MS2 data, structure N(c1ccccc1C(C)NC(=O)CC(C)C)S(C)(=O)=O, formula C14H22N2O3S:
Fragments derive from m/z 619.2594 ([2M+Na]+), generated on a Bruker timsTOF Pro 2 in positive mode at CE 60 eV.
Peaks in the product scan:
MAJOR (> 30 %): 321.1246
MODERATE (5–30 %): 157.0738; 220.0406
MINOR (≤ 5 %): 143.0713; 194.0244
